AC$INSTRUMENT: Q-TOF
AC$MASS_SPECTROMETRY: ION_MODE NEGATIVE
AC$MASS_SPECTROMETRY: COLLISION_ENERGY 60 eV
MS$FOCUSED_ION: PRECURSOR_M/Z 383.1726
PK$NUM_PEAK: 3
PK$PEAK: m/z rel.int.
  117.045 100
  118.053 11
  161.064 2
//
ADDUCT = [M+HCOO]-
FORMULA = C19H22N4O2
SMILES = COc1ccc(CNC(=O)NCCCn2cnc3ccccc32)cc1
NAME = 3-[3-(1H-1,3-benzodiazol-1-yl)propyl]-1-[(4-methoxyphenyl)methyl]urea
